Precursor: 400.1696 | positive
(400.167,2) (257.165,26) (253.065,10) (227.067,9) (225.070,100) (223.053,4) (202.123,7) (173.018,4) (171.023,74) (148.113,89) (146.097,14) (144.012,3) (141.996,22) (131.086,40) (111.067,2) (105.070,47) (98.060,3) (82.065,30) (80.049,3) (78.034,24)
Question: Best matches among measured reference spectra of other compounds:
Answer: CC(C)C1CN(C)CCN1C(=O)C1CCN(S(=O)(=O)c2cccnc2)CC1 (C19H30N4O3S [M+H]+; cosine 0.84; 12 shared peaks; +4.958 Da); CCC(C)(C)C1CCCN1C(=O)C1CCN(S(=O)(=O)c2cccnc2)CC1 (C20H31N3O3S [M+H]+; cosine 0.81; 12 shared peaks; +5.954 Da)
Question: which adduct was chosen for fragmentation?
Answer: [M+H]+
Question: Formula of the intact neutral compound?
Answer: C21H25N3O3S
Question: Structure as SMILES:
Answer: O=C(C1CCN(S(=O)(=O)c2cccnc2)CC1)N1CCCc2ccccc2C1
Question: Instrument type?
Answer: Bruker timsTOF Pro 2
Question: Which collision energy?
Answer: 40 eV
Question: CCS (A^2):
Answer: 184.4
